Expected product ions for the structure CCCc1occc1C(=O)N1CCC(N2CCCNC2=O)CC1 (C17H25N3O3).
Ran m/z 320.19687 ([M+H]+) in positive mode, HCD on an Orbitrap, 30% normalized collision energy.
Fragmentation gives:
- Intense, >30%: 137.05936 [C8H9O2+]
- Moderate, 5-30%: 91.05383 [C7H7+] / 166.13367 [C9H16N3+] / 194.07291 / 205.06430
- Faint, <5%: 210.12384 [C10H16N3O2+] / 220.13335 [C13H18NO2+]
